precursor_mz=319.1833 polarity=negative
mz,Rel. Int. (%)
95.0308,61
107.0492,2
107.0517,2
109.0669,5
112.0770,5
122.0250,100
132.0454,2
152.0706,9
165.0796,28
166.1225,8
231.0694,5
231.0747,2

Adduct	[M-H]-
Formula	C18H25FN2O2
Precursor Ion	C18H24FN2O2-
Fragments	165.0796 C9H11NO2-; 152.0706 C8H10NO2-; 95.0308 C6H4F-
Groups	amide; benzene ring; aryl fluoride
Smiles	CC(C)NC(=O)CC1(C(=O)NCc2ccc(F)cc2)CCCC1
Name	N-[(4-fluorophenyl)methyl]-1-{[(propan-2-yl)carbamoyl]methyl}cyclopentane-1-carboxamide
Instrument	Bruker timsTOF Pro 2
Collision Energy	60 eV
Ccs	178.4
